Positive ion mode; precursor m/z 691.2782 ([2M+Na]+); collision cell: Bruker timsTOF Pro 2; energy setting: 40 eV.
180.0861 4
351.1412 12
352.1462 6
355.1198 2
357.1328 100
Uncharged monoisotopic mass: 334.1441. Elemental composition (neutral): C16H19FN4O3.
